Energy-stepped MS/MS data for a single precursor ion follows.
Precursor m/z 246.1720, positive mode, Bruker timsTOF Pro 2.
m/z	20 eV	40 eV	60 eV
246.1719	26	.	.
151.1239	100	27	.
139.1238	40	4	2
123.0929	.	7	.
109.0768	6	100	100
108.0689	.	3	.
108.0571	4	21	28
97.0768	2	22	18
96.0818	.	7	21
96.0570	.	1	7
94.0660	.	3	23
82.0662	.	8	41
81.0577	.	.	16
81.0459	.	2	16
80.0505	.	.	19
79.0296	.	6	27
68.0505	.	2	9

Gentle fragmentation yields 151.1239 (C9H15N2+) as the main ion, while stronger fragmentation makes 109.0768 (C6H9N2+) the main ion.
Ion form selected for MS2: [M+H]+. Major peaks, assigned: 151.1239 C9H15N2+, 139.1238 C8H15N2+, 109.0768 C6H9N2+, 108.0571 C5H6N3+, 97.0768 C5H9N2+, 94.0660 C6H8N+, 81.0459 C4H5N2+, 80.0505 C5H6N+. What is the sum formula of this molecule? C13H19N5. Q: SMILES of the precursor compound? c1(C)c(CNc2cnccn2)c(C)nn1CCC.
